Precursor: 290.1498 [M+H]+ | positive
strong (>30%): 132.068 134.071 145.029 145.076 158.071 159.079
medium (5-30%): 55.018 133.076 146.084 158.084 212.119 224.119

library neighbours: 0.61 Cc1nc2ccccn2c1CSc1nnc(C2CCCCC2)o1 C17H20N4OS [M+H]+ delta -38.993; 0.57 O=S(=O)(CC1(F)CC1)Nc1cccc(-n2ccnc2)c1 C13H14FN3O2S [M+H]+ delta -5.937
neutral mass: 289.1426
formula: C15H19N3O3
rdbe: 8
groups: methoxy, nitro, pyridine, pyrrolidine
smiles: COC1C2CC3CN(c4ncc(C)cc4[N+](=O)[O-])C1C3C2
instrument: Orbitrap ID-X
collision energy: NCE 60%
